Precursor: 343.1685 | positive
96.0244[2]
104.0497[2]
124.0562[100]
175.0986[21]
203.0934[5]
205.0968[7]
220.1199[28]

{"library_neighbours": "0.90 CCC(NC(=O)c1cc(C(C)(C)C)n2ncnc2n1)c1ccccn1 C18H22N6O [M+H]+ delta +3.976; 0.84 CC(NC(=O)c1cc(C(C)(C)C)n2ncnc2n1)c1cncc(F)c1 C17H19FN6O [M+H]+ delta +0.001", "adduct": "[M+H]+", "neutral_mass": "342.1604", "candidate_formulas": "C17H19FN6O (+2.3 ppm), C18H28Cl2N2 (-5.1 ppm), C20H18N6 (+5.6 ppm); 54 CHNOPSFCl formulas within 10 ppm", "formula": "C17H19FN6O", "groups": "amide, pyridine, pyrimidine, aryl fluoride", "smiles": "CC(NC(=O)c1cc(C(C)(C)C)n2ncnc2n1)c1ncccc1F", "name": "7-tert-butyl-N-[1-(3-fluoropyridin-2-yl)ethyl]-[1,2,4]triazolo[1,5-a]pyrimidine-5-carboxamide", "instrument": "Bruker timsTOF Pro 2", "collision_energy": "40 eV", "ccs": "188.1"}
